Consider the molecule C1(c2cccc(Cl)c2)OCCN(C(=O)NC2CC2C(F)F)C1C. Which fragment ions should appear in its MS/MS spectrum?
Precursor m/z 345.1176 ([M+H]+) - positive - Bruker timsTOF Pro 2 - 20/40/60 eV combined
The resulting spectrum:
115.0552,18
116.0624,20 <C9H8+>
125.0163,17
151.0315,7
166.0425,4
167.0506,9
168.0581,16
194.0737,9
212.0841,100 <C11H15ClNO+>
238.0636,14 <C12H13ClNO2+>
325.1118,7 <C16H19ClFN2O2+>
345.1181,77 <C16H20ClF2N2O2+>
